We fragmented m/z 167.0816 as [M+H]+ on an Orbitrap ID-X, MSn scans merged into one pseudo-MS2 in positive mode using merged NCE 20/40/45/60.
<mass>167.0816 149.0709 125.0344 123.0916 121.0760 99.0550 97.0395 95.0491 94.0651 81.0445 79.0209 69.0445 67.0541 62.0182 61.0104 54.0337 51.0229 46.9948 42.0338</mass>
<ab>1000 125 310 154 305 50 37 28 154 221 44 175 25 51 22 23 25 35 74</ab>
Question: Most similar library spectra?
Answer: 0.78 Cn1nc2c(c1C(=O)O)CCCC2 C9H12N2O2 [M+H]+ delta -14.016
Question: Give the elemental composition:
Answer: C8H10N2O2
Question: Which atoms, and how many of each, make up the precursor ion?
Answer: C8H11N2O2+
Question: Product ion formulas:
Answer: 149.0709 C8H9N2O+, 125.0344 C5H5N2O2+, 123.0916 C7H11N2+, 121.0760 C7H9N2+, 99.0550 C4H7N2O+, 97.0395 C4H5N2O+, 81.0445 C4H5N2+, 69.0445 C3H5N2+
Question: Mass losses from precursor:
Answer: H2O (water) to 149.0709; CO2 (carbon dioxide) to 123.0916; CH2O2 (formic acid (or H2O + CO)) to 121.0760
Question: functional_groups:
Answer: carboxylic acid; pyrazole
Question: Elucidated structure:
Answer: c1(C(=O)O)cnn2c1CCCC2
